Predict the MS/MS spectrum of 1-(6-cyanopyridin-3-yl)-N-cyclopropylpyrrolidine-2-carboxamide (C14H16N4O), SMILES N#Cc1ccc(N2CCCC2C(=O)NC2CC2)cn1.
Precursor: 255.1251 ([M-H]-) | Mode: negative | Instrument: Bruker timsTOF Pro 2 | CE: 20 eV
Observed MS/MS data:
82.029 (18, C4H4NO-), 97.066 (24, C6H9O-), 103.030 (44, C6H3N2-), 144.056 (100, C8H6N3-), 255.124 (22, C14H15N4O-)
